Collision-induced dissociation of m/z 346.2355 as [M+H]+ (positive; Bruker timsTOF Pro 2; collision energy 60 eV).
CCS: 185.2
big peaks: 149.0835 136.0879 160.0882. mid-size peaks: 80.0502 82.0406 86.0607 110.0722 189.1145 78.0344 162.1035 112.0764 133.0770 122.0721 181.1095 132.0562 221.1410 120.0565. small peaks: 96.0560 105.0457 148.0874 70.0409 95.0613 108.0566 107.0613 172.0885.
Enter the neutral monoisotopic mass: 345.2277. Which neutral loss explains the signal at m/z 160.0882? C8H18N4O. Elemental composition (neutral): C17H27N7O. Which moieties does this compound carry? methoxy, tertiary amine, pyrrolidine. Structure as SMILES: COC1CC(c2nc(C3CC3)n[nH]2)N(Cc2ncnn2C(C)(C)C)C1.
